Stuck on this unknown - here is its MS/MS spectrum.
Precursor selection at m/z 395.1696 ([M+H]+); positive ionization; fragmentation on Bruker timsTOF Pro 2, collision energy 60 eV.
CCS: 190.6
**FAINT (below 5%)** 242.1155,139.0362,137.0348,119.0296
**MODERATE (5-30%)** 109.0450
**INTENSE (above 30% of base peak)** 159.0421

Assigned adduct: [M+H]+. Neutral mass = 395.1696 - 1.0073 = 394.1623 Da.
formula_candidates=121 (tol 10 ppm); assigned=C19H21F3N4O2; error=+1.7 ppm; rdbe=10
Assign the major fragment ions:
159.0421 C8H6F3+, loss of C11H16N4O2
109.0450 C7H6F+, loss of C12H16F2N4O2
Fragment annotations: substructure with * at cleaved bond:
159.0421 *Cc1cccc(C(F)(F)F)c1
Which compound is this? 6-methoxy-N-(1-{[3-(trifluoromethyl)phenyl]methyl}piperidin-4-yl)pyridazine-3-carboxamide, C19H21F3N4O2, SMILES COc1ccc(C(=O)NC2CCN(Cc3cccc(C(F)(F)F)c3)CC2)nn1.
